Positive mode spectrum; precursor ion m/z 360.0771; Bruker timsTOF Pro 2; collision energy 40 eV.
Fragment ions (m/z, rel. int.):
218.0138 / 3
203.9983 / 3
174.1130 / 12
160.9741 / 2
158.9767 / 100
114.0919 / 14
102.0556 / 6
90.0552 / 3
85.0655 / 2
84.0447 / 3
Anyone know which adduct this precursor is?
[M+H]+
Molecular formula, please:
C16H19Cl2NO4
Proposed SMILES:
O=C(O)CCN(C(=O)Cc1c(Cl)cccc1Cl)C1CCOCC1
